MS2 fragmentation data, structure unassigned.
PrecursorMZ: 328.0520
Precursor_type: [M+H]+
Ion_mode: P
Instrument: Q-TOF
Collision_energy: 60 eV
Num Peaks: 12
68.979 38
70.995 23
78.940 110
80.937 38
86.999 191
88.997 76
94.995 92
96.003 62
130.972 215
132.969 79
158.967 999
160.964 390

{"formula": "C13H14ClN3O3S", "smiles": "c1sc(C(=O)N2CCOCC2c2nc(C)no2)c(Cl)c1C"}
